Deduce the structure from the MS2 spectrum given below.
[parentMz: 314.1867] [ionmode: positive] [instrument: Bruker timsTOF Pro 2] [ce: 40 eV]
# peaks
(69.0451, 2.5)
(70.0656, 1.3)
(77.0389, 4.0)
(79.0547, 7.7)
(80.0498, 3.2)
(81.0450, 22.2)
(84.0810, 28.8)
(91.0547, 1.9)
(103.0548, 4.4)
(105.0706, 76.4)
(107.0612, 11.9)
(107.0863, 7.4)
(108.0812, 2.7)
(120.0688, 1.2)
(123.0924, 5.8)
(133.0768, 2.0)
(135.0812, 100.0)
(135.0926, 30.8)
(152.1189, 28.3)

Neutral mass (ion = [M+H]+): 314.1867 - 1.0073 = 313.1794 Da.
Within 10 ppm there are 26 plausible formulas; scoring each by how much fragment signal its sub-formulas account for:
C18H23N3O2 +1.3 ppm, 100%
C15H24FN3O3 -2.4 ppm, 100%
C11H20FN9O +6.2 ppm, 100%
C15H27N3O2S -9.5 ppm, 100%
Tied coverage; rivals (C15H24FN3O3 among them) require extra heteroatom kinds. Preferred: C18H23N3O2, +1.3 ppm, RDBE 9.
Taking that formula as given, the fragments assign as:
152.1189 C8H14N3+, loss of C10H10O2
135.0926 C8H11N2+, loss of C10H13NO2
135.0812 C9H11O+, loss of C9H13N3O
105.0706 C8H9+, loss of C10H15N3O2
84.0810 C5H10N+, loss of C13H14N2O2; tetrahydropyridinium (piperidine type)
Substructures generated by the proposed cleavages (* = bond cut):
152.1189 *N1CCCCC1c1cn[nH]c1
135.0926 *CCCCC(*)c1cn[nH]c1
135.0812 *Cc1cc(C)ccc1OC
105.0706 *Cc1cc(C)ccc1*
Identification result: 2-(2-methoxy-5-methylphenyl)-1-[2-(1H-pyrazol-4-yl)piperidin-1-yl]ethan-1-one (C18H23N3O2) with SMILES COc1ccc(C)cc1CC(=O)N1CCCCC1c1cn[nH]c1.
Other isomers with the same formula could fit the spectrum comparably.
